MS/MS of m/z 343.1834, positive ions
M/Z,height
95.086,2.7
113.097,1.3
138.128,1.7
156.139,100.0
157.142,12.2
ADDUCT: [M+H]+
FORMULA: C17H24F2N2O3
FRAGMENTS: 156.139 C9H18NO+
SMILES: CC(C(=O)Nc1ccc(OC(F)F)cc1)N1CCCC(CCO)C1
INSTRUMENT: Bruker timsTOF Pro 2
COLLISION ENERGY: 40 eV
CCS: 187.1
